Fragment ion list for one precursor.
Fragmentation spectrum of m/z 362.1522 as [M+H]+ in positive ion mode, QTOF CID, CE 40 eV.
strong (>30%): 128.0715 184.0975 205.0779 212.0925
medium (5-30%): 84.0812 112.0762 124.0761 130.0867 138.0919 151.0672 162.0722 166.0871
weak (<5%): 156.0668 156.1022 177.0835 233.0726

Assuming [M+H]+, what neutral mass results? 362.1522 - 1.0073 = 361.1449 Da.
10 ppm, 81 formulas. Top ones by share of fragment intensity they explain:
C12H24N7O2PS -0.2 ppm, 100%
C11H20FN9O2S +1.3 ppm, 100%
C16H25FNO5P -1.4 ppm, 99%
C19H24NO4P +1.7 ppm, 96%
C18H20FN3O4 +3.2 ppm, 100%
Equal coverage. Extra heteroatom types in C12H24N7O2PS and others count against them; C18H20FN3O4 stands (+3.2 ppm, RDBE 10).
My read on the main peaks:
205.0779 C11H10FN2O+, loss of C7H11NO3
151.0672 C8H8FN2+, loss of C10H13NO4
130.0867 C6H12NO2+, loss of C12H9FN2O2
128.0715 C6H10NO2+, loss of C12H11FN2O2
124.0761 C7H10NO+, loss of C11H11FN2O3
112.0762 C6H10NO+, loss of C12H11FN2O3
84.0812 C5H10N+, loss of C13H11FN2O4; tetrahydropyridinium (piperidine type)
Give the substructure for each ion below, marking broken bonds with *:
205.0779 *CCc1nc(-c2ccc(C)c(F)c2)no1
130.0867 *N1CCCC(C(=O)O)C1
128.0715 *N1CCCC(C(=O)O)C1
124.0761 *CC(=O)N1CCCC(*)C1
The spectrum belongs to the C18H20FN3O4 compound Cc1ccc(-c2noc(CCC(=O)N3CCCC(C(=O)O)C3)n2)cc1F.
